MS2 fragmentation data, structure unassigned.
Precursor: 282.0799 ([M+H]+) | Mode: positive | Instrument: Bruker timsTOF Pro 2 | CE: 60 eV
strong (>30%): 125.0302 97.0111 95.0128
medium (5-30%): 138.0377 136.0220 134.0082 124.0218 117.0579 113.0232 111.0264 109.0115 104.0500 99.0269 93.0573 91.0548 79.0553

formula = C13H15NO4S
groups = carboxylic acid, amide, morpholine, thiophene
smiles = O=C(O)C1(C(=O)N2CCOC(c3cccs3)C2)CC1
